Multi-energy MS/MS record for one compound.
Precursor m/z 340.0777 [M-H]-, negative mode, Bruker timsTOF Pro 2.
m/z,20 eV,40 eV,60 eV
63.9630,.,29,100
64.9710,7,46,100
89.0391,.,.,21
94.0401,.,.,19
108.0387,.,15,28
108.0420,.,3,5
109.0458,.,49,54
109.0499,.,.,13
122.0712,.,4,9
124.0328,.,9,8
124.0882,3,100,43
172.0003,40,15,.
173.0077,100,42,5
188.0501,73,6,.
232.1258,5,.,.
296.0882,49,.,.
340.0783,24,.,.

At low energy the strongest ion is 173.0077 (C7H6FO2S-), but at high energy 63.9630 (O2S-) outgrows it.
formula: C14H16FN3O4S
smiles: CCN(c1cnn(C)c1)S(=O)(=O)c1cc(F)c(C)c(C(=O)O)c1
